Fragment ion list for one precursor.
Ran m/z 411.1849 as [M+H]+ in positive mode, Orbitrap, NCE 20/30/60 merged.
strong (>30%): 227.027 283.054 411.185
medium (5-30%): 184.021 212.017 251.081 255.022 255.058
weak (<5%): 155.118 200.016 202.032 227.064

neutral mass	410.1776
precursor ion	C22H27N4O2S+
fragments	283.054 C15H11N2O2S+; 227.027 C12H7N2OS+; 212.017 C12H6NOS+
formula	C22H26N4O2S
smiles	CCCN1CCN(C(=O)c2ccc3c(c2)Sc2ncccc2C(=O)N3CC)CC1
